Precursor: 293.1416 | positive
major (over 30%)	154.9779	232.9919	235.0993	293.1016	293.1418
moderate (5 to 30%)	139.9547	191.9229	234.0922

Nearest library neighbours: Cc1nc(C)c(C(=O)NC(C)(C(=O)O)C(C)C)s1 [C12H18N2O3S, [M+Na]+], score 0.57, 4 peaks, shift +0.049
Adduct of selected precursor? [M]+
Formula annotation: C19H19NO2
What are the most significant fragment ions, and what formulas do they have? 235.0993 C16H13NO+, 234.0922 C16H12NO+
Ontology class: Alkaloids and derivatives / Aporphines
Candidate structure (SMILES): COc1cc2c3c(cc4ccccc4c3c1OC)N(C)CC2
Name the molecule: Dehydronuciferine
In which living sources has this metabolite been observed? Colubrina faralaotra
Instrument: Orbitrap ID-X
Energy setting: merged NCE 20/60
